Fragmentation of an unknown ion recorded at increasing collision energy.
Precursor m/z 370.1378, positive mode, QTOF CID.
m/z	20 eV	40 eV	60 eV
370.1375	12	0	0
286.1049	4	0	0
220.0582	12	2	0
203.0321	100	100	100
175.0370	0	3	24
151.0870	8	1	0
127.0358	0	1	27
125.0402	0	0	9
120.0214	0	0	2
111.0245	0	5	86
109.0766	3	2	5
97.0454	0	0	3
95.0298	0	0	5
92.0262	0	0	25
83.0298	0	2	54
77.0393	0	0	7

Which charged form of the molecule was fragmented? [M+H]+
What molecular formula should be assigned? C17H18F3N3O3
Which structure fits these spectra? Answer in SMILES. Cc1nc(C2(NC(=O)c3ccc(OCC(F)(F)F)cc3)CCCC2)no1
